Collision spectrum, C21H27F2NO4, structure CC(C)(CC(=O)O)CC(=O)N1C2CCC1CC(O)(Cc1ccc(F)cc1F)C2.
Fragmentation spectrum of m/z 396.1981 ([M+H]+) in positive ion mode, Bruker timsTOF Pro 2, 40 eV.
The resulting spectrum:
127.036:14[C7H5F2+] 141.052:3[C8H7F2+] 191.068:5[C12H9F2+] 219.099:15[C14H13F2+] 254.136:21[C14H18F2NO+] 262.105:4[C15H14F2NO+] 350.193:100[C20H26F2NO2+] 378.188:88[C21H26F2NO3+]
